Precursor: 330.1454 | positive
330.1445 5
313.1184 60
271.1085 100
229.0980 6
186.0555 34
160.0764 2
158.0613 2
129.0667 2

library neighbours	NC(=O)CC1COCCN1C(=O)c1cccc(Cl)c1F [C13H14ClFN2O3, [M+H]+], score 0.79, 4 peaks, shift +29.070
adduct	[M+H]+
formula	C17H19N3O4
fragments	313.1184 C17H17N2O4+; 271.1085 C15H15N2O3+; 229.0980 C13H13N2O2+; 186.0555 C11H8NO2+
rdbe	10
smiles	Cc1nc(-c2ccccc2)oc1C(=O)N1CCOCC1CC(N)=O
instrument	Bruker timsTOF Pro 2
collision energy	20 eV
ccs	176.4
